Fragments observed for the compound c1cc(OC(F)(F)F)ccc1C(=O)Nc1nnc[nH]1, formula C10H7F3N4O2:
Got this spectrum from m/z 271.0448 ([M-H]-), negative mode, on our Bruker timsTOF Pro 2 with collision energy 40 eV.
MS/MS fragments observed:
moz: 84.9915 | ab: 0.13; moz: 109.0163 | ab: 1.00; moz: 229.0240 | ab: 0.10; moz: 271.0459 | ab: 0.02
CCS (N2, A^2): 150.7
